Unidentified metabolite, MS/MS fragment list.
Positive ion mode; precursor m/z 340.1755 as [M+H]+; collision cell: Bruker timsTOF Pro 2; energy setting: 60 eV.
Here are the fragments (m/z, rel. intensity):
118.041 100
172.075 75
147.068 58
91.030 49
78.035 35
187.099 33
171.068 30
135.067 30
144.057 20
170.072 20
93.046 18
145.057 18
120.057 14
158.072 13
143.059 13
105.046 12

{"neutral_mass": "339.1671", "fragments": "187.099 C10H11N4+; 172.075 C9H8N4+; 171.068 C9H7N4+; 147.068 C7H7N4+; 135.067 C6H7N4+; 118.041 C6H4N3+; 91.030 C5H3N2+; 78.035 C5H4N+", "formula": "C16H20F3N5", "rdbe": "8", "groups": "tertiary amine, nitrile, piperidine, pyrimidine, trifluoromethyl", "smiles": "Cc1cc(C#N)nc(NC2CC(N3CCC(C(F)(F)F)CC3)C2)n1"}
